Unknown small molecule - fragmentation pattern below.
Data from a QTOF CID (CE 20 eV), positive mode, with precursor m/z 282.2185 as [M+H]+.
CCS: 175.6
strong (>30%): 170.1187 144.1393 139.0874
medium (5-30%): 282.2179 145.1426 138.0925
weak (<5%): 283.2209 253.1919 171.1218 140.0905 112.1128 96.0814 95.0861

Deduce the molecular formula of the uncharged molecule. C15H27N3O2
In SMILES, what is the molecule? COCCC1CCN(C(=O)NC2CC3(C2)CC3N)CC1
Chemical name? N-{1-aminospiro[2.3]hexan-5-yl}-4-(2-methoxyethyl)piperidine-1-carboxamide
